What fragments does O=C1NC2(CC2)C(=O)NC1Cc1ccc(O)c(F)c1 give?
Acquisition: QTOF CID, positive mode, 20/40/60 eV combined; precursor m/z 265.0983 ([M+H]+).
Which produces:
    Peak m/z    Abundance
-------------------------
      77.039           21
     109.045           27
     125.040          100
     141.066           27
     154.067           90
     192.082           25
     237.104           26
     265.099           49
Ion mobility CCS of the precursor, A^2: 160.5
